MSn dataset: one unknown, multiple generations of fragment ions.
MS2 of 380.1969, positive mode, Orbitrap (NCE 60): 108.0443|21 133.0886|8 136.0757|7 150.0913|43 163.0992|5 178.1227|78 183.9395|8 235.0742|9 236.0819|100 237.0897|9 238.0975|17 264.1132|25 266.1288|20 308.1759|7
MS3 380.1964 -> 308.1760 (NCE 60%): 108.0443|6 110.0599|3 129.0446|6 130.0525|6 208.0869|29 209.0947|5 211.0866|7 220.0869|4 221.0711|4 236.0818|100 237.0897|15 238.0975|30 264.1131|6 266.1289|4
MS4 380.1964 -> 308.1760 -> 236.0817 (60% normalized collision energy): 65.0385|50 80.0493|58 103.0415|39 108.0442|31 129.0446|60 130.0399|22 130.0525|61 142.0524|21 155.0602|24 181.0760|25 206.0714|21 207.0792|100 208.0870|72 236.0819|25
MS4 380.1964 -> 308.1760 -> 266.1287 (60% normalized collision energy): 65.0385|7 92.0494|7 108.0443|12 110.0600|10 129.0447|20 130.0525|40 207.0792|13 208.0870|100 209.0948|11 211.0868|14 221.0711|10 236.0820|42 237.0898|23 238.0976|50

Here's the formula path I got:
C22H26N3O3+ -(C3H4O2)-> C19H22N3O+ -(C3H6)-> C16H16N3O+
{"adduct": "[M+H]+", "formula": "C22H25N3O3", "name": "ethyl 4-[(4-ethoxyphenyl)(propyl)amino]quinazoline-2-carboxylate", "smiles": "CCCN(c1ccc(OCC)cc1)c1nc(C(=O)OCC)nc2ccccc12"}
